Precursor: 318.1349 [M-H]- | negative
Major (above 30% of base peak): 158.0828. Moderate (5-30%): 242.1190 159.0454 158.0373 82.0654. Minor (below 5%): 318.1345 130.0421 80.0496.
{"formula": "C17H21NO5", "precursor_ion": "C17H20NO5-", "fragments": "242.1190 C15H16NO2-; 159.0454 C10H7O2-; 158.0828 C7H12NO3-", "smiles": "COCC1(C(=O)O)CCCN1C(=O)Cc1ccc2c(c1)CCO2", "instrument": "Bruker timsTOF Pro 2", "collision_energy": "stepped 20/40/60 eV", "ccs": "179.5"}
